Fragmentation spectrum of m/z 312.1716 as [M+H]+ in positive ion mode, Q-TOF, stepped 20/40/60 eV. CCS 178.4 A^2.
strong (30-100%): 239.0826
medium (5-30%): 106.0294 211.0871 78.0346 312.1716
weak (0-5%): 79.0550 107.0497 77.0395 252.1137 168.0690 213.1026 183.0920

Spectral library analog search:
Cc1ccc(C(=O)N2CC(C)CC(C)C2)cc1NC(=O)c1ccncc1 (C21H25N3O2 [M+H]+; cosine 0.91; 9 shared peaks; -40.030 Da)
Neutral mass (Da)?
311.1634
Identify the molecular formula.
C18H21N3O2
Report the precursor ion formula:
C18H22N3O2+
Which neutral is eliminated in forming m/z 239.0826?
C4H11N
Candidate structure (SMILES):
Cc1ccc(NC(=O)c2cccnc2)cc1C(=O)N(C)C(C)C
